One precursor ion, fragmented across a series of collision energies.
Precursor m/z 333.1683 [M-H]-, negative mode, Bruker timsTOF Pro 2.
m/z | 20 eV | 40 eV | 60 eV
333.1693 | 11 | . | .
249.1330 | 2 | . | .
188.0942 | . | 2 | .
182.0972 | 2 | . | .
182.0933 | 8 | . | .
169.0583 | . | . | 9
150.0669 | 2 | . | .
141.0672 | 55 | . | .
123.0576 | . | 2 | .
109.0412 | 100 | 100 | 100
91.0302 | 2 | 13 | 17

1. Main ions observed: 141.0672 C6H9N2O2-; 109.0412 C5H5N2O-; 91.0302 C5H3N2-
2. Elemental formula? C15H22N6O3
3. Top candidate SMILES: CCc1cc(NC(=O)N2CC(OC)CC2c2nc(C)no2)n(C)n1
